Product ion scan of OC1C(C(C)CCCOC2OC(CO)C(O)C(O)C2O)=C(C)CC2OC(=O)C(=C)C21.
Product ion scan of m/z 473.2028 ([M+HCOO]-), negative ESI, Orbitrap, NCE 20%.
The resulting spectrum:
44.9975 (24, CHO2-), 59.0130 (3, C2H3O2-), 71.0129 (3, C3H3O2-), 89.0234 (2, C3H5O3-), 101.0235 (4, C4H5O3-), 113.0235 (2, C5H5O3-), 383.2044 (3, C20H31O7-), 409.1843 (100, C21H29O8-), 427.1949 (66, C21H31O9-), 473.1992 (3)
